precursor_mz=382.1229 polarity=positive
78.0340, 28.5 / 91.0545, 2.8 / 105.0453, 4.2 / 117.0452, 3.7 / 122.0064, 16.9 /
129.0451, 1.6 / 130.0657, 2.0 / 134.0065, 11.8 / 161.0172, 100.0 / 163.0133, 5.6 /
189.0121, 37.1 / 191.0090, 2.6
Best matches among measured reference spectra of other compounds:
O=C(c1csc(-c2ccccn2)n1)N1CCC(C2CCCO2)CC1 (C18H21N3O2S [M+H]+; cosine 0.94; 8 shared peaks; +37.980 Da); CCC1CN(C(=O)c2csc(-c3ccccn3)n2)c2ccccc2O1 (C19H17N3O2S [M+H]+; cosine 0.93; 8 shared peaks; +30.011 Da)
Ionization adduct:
[M+H]+
Formula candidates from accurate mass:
C17H17F6NO2 (-1.9 ppm), C20H19N3O3S (+2.4 ppm), C10H23ClF2N5O4P (+3.1 ppm), C11H26Cl2FN5O2S (-3.2 ppm), C16H15N9OS (+9.4 ppm); 128 CHNOPSFCl formulas within 10 ppm
Formula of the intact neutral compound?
C20H19N3O3S
Formula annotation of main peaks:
189.0121 C9H5N2OS+; 161.0172 C8H5N2S+; 78.0340 C5H4N+
Which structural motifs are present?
ester; amide; methoxy; benzene ring; pyridine; thiazole
2D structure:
COC(=O)CCN(C(=O)c1csc(-c2ccccn2)n1)c1ccccc1C
Identified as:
methyl 3-[N-(2-methylphenyl)-1-[2-(pyridin-2-yl)-1,3-thiazol-4-yl]formamido]propanoate
MS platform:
Bruker timsTOF Pro 2
CE:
60 eV
CCS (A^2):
188.6
